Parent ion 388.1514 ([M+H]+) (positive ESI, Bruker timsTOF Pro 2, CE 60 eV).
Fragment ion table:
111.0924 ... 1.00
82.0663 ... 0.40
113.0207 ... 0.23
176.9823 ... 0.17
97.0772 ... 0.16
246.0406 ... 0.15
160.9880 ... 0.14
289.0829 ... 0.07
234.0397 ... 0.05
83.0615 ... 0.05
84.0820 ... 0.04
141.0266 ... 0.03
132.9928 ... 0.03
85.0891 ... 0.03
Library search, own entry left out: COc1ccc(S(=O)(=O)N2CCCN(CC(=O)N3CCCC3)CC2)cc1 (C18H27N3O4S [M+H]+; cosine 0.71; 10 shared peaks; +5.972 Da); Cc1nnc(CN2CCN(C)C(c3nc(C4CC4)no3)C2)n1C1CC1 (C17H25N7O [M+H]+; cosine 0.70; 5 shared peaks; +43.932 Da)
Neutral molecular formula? C17H23F2N3O3S
SMILES: O=C(CN1CCCN(S(=O)(=O)c2cc(F)cc(F)c2)CC1)N1CCCC1
